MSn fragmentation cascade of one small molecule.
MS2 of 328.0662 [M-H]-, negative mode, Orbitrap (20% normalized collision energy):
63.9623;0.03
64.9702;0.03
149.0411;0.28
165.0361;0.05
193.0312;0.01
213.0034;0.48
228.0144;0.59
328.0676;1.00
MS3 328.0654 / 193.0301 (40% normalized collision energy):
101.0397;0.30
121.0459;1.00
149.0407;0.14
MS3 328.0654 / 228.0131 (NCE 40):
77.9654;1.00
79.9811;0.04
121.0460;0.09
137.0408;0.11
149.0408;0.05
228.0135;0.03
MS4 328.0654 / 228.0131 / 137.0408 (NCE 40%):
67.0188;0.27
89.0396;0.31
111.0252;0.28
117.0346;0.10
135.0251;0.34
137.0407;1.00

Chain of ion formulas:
C14H15FNO5S-, minus C5H8O2 gives C9H7FNO3S-, minus CHNO2S gives C8H6FO-
Formula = C14H16FNO5S
Smiles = Cc1c(S(=O)(=O)NC(C(=O)O)C(C)C)oc2ccc(F)cc12
